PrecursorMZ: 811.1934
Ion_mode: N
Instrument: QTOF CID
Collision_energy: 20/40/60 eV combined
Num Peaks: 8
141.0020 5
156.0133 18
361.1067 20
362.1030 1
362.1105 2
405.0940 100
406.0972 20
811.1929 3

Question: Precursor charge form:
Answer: [2M-H]-
Question: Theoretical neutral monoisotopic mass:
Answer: 406.0999
Question: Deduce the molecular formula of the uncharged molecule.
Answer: C19H19FN2O5S
Question: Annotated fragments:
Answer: 141.0020 C6H5O2S-
Question: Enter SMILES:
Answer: O=C(O)c1ccc(S(=O)(=O)N2CCC(C(=O)Nc3ccc(F)cc3)CC2)cc1
Question: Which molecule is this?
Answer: 4-({4-[(4-fluorophenyl)carbamoyl]piperidin-1-yl}sulfonyl)benzoic acid
